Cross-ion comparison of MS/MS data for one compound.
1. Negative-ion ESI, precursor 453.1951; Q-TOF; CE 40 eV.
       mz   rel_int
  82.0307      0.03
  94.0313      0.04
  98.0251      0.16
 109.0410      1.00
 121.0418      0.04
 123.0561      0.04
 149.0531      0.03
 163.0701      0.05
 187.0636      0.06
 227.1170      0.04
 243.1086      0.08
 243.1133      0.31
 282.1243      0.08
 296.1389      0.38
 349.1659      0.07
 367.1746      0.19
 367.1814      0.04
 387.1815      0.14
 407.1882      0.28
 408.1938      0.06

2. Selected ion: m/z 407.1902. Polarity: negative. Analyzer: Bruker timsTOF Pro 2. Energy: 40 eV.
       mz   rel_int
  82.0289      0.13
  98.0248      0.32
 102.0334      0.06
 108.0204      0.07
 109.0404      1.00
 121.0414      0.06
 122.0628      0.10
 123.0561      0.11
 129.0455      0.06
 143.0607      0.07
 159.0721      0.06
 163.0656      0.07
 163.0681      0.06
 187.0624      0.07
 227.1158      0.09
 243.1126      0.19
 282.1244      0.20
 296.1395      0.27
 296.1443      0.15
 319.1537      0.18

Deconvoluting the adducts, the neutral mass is 408.1969 from 453.1951 as [M+HCOO]-, 408.1975 from 407.1902 as [M-H]-.
Chemical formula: C20H26F2N4O3. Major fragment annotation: from the [M+HCOO]- precursor, 407.1882 C20H25F2N4O3-, 296.1389 C17H18N3O2-, 243.1133 C14H15N2O2-, 109.0410 C5H5N2O-, 98.0251 C4H4NO2-. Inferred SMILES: O(C)c1cccc(-n2nc(C)c(C3COCCN3CC(=O)NCC(F)F)c2C)c1.
